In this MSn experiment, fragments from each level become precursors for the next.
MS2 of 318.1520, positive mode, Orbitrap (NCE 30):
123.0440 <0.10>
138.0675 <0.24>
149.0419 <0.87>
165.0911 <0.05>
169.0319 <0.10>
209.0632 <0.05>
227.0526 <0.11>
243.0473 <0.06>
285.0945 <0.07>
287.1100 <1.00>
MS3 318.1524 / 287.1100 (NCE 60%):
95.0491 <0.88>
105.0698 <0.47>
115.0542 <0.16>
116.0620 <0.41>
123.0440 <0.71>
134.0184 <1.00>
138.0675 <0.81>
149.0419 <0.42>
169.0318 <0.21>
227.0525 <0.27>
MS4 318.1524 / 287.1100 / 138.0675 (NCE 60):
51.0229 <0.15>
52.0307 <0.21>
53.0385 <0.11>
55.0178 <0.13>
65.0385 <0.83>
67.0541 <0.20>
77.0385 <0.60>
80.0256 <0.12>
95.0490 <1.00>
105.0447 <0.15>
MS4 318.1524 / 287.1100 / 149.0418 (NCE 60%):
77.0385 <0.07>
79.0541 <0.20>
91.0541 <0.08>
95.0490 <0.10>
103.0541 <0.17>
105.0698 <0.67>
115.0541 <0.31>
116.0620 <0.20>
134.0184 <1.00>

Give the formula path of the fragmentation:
C18H24NO2S+, minus CH5N gives C17H19O2S+, minus C9H9S gives C8H10O2+
C18H24NO2S+, minus CH5N gives C17H19O2S+, minus C8H10O2 gives C9H9S+
Question: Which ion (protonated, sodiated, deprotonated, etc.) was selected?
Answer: [M+H]+
Question: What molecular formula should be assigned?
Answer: C18H23NO2S
Question: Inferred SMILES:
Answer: CNC(C)Cc1ccccc1Sc1ccc(OC)c(OC)c1
Question: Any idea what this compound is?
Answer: N-(2-{2-[(3,4-dimethoxyphenyl)sulfanyl]phenyl}-1-methylethyl)-N-methylamine
